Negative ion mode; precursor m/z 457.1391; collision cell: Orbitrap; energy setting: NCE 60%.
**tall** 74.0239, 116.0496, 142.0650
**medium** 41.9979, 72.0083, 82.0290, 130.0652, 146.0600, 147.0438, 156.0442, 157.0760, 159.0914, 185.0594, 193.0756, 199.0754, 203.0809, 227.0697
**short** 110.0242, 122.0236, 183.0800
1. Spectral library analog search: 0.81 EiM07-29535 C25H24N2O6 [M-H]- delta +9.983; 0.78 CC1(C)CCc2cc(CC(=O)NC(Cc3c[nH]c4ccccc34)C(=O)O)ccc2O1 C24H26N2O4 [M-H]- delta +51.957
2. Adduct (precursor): [M-H]-
3. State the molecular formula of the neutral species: C26H22N2O6
4. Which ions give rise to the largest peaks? 142.0650 C10H8N-, 116.0496 C8H6N-, 74.0239 C2H4NO2-
5. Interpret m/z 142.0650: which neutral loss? C16H13NO6
6. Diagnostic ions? 74.0239 = glycinate
7. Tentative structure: Cc1coc2cc3oc(=O)c(CC(=O)NC(Cc4c[nH]c5ccccc45)C(=O)O)c(C)c3cc12
8. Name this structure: EiM07-29544
